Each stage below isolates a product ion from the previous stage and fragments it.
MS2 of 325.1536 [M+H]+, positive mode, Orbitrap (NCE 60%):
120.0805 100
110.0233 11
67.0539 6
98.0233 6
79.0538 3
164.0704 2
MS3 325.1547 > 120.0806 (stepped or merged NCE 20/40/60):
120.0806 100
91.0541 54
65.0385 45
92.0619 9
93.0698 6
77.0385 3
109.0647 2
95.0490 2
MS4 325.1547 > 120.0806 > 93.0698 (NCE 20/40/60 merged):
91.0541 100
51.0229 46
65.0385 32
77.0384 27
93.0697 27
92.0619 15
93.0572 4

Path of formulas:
C19H21N2O3+ -(C11H11NO3)-> C8H10N+ -(CHN)-> C7H9+
Question: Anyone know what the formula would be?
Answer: C19H20N2O3
Question: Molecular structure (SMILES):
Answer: CC(=O)N(CN1C(=O)C2C3C=CC(C3)C2C1=O)c1ccc(C)cc1
